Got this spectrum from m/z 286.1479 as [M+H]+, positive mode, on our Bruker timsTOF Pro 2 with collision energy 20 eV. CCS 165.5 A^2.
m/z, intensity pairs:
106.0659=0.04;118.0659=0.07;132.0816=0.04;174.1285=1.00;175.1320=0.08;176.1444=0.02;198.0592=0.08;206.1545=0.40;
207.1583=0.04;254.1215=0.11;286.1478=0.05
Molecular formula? C14H23NO3S. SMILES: CCCC(CNc1ccccc1CS(C)(=O)=O)OC.
